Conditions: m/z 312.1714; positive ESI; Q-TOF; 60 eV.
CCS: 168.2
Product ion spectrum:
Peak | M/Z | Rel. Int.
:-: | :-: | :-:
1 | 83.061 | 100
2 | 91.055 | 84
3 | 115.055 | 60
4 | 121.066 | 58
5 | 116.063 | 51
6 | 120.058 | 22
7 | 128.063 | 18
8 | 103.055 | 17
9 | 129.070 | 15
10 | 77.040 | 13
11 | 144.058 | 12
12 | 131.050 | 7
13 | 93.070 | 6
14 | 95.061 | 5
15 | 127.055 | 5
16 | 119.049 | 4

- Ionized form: [M+H]+
- Identify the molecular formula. C18H21N3O2
- What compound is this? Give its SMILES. C#CCOc1ccc(CCNC(=O)CCn2cc(C)cn2)cc1
